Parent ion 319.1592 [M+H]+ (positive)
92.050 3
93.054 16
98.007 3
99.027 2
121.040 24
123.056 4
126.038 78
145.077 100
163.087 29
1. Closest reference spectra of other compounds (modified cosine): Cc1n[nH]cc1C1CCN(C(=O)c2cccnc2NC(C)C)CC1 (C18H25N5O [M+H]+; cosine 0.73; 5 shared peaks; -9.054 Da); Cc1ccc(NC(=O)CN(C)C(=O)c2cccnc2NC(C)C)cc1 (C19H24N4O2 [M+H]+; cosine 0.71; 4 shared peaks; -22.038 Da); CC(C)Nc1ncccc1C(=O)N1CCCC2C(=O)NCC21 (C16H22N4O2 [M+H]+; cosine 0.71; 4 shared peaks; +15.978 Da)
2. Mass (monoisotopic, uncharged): 318.1514
3. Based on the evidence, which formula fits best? C16H22N4OS
4. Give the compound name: N-[(2-ethyl-1,3-thiazol-5-yl)methyl]-N-methyl-2-[(propan-2-yl)amino]pyridine-3-carboxamide
5. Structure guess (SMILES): CCc1ncc(CN(C)C(=O)c2cccnc2NC(C)C)s1
6. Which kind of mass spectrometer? Bruker timsTOF Pro 2
7. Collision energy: 40 eV
8. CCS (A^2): 176.3
